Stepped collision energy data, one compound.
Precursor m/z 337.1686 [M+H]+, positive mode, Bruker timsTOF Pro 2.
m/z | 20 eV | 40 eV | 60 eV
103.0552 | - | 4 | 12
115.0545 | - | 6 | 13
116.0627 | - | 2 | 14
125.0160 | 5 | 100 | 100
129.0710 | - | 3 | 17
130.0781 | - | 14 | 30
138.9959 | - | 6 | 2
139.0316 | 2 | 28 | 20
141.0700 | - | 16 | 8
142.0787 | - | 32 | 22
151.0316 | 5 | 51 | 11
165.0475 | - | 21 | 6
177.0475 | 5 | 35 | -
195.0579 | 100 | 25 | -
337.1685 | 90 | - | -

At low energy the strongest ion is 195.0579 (C11H12ClO+), but at high energy 125.0160 (C7H6Cl+) outgrows it.
{"fragments": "195.0579 C11H12ClO+, 177.0475 C11H10Cl+, 165.0475 C10H10Cl+, 151.0316 C9H8Cl+, 142.0787 C11H10+, 141.0700 C11H9+, 139.0316 C8H8Cl+, 130.0781 C10H10+", "formula": "C18H25ClN2O2", "smiles": "CNC1CCN(C(=O)C2(c3ccccc3Cl)CCOCC2)CC1"}
